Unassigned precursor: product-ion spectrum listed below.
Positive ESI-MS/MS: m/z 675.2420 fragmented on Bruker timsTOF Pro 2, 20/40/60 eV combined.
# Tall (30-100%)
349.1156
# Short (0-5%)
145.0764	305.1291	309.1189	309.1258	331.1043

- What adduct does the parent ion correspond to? [2M+Na]+
- What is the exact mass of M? 326.1267
- Which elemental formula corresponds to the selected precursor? C36H36N4NaO8+
- Assign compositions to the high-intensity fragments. 349.1156 C18H18N2NaO4+, 145.0764 C9H9N2+
- Fragment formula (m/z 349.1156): C18H18N2NaO4+
- Composition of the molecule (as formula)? C18H18N2O4
- What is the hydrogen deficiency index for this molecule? 11
- What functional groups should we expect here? ester; methoxy; benzene ring; pyridine; imidazole
- Translate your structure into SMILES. O(C)c1cc(C(=O)OCc2cn3cc(C)ccc3n2)ccc1OC
